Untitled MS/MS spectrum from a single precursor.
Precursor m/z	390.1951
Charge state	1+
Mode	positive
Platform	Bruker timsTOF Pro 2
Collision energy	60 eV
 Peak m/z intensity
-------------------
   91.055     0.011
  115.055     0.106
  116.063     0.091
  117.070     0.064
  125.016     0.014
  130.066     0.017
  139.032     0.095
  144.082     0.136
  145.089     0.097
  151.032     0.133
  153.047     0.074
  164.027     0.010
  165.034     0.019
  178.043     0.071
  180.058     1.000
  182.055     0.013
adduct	[M+H]+
precursor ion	C21H29ClN3O2+
fragments	180.058 C10H11ClN+, 151.032 C9H8Cl+, 145.089 C10H11N+, 144.082 C10H10N+, 115.055 C9H7+
formula	C21H28ClN3O2
rdbe	9
smiles	C(=O)(C1CCN(C(=O)CN2CCc3ccc(Cl)cc3C2)CC1)N1CCCC1
